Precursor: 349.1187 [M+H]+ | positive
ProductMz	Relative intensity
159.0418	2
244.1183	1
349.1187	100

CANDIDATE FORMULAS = C15H19F3N2O2S (-1.5 ppm), C17H17FN2O5 (-2.1 ppm), C16H23F2O2PS (-2.9 ppm); 47 CHNOPSFCl formulas within 5 ppm
FORMULA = C15H19F3N2O2S
PRECURSOR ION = C15H20F3N2O2S+
SMILES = O=S(=O)(C1CC1)N1CCN(Cc2cccc(C(F)(F)F)c2)CC1
INSTRUMENT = Orbitrap ID-X
COLLISION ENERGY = NCE 15
